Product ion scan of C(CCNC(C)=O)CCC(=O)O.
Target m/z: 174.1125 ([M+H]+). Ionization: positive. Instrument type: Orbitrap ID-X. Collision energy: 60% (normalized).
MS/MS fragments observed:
DOMINANT [30-100%]: 69.070, 79.054, 114.091
INTERMEDIATE [5-30%]: 41.039, 43.018, 44.013, 55.054, 96.081
